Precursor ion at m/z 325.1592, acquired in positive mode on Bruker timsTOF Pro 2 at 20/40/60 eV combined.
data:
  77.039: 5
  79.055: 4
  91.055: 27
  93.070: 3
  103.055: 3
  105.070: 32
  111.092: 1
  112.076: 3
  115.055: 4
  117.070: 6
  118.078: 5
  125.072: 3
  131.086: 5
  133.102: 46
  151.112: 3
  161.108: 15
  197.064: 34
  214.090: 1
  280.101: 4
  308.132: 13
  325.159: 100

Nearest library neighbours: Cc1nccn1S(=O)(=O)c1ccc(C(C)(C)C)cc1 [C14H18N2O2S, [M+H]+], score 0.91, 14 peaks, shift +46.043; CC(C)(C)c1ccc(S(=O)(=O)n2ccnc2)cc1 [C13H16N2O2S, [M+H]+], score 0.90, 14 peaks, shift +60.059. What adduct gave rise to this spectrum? [M+H]+. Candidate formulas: C14H29O4PS (-1.5 ppm), C24H20O (+1.6 ppm), C16H24N2O3S (+3.6 ppm), C15H26ClFO4 (+4.8 ppm), C16H27ClF2S (+9.0 ppm); 39 CHNOPSFCl formulas within 10 ppm. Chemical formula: C16H24N2O3S. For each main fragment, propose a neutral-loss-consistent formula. 308.132 C16H22NO3S+, 197.064 C10H13O2S+, 133.102 C10H13+, 117.070 C9H9+, 77.039 C6H5+. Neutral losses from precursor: H3N (ammonia) to 308.132. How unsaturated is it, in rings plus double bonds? 6. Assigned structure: CC(C)(C)c1ccc(S(=O)(=O)NC2CCNC(=O)CC2)cc1. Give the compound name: 4-tert-butyl-N-(7-oxoazepan-4-yl)benzene-1-sulfonamide.
